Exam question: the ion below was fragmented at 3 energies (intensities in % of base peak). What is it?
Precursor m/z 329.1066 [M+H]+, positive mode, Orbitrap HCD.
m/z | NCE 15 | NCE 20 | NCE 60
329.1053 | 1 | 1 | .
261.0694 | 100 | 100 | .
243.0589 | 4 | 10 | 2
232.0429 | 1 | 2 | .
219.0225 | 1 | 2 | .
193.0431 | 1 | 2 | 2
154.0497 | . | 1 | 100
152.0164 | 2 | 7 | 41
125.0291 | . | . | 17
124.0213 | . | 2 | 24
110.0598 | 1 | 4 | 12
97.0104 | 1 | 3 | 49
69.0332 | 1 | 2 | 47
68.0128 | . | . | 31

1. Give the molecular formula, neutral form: C16H16N4O2S
2. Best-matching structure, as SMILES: c1ccc(C(CNC(=O)c2cc(C3CC3)on2)n2cccn2)s1
